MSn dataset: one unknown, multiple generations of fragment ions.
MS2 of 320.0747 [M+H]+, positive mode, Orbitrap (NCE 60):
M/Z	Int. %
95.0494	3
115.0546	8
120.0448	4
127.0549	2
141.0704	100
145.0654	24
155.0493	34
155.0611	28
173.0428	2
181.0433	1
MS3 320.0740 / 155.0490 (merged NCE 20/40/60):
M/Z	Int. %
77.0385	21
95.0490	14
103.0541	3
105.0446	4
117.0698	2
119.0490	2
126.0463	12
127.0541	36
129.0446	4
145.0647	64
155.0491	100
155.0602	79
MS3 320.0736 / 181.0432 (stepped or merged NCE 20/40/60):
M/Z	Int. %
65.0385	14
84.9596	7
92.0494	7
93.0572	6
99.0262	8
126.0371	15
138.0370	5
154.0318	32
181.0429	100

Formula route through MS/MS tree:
C19H14NO2S+, minus C8H7NOS gives C11H7O+
- Formula: C19H13NO2S
- 2D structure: c1ccc2nc(SCC(=O)c3ccc4ccccc4c3)oc2c1
